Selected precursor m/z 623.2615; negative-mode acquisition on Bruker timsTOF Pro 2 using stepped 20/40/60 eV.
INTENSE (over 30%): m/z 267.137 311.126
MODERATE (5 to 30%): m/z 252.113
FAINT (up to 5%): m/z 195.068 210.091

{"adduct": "[2M-H]-", "formula": "C15H16N6O2", "fragments": "311.126 C15H15N6O2-, 267.137 C14H15N6-", "smiles": "CCn1nncc1C=Cc1cc(C(=O)O)c2c(C)nn(C)c2n1", "name": "6-[2-(1-ethyl-1H-1,2,3-triazol-5-yl)ethenyl]-1,3-dimethyl-1H-pyrazolo[3,4-b]pyridine-4-carboxylic acid"}
